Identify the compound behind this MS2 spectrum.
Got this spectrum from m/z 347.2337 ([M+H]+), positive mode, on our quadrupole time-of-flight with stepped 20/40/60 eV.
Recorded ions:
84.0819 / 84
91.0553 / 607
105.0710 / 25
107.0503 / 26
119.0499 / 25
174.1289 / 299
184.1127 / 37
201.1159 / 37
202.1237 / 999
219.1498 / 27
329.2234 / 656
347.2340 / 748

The [M+H]+ assignment implies a neutral mass of 347.2337 - 1.0073 = 346.2264 Da.
Formula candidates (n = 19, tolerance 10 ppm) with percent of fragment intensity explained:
C20H30N2O3 +2.3 ppm, 100%
C10H28F2N8O3 +3.4 ppm, 60%
C18H27FN6 -4.9 ppm, 76%
C14H31N6O2P +5.2 ppm, 52%
Result: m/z 329.2234 explained (C20H29N2O2+, C20H30N2O3); not explained (C18H27FN6).
Best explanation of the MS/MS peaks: C20H30N2O3 (+2.3 ppm, RDBE 7).
Key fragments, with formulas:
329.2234 C20H29N2O2+, loss of water (H2O)
202.1237 C13H16NO+, loss of C7H15NO2
201.1159 C13H15NO+, loss of C7H16NO2
184.1127 C13H14N+, loss of C7H17NO3
174.1289 C12H16N+, loss of C8H15NO3
91.0553 C7H7+, loss of C13H24N2O3; benzyl/tropylium
84.0819 C5H10N+, loss of C15H21NO3; tetrahydropyridinium (piperidine type)
Verdict: 4-[1-({[4-(piperidine-1-carbonyl)phenyl]methyl}amino)ethyl]oxan-4-ol, formula C20H30N2O3, SMILES CC(NCc1ccc(C(=O)N2CCCCC2)cc1)C1(O)CCOCC1.
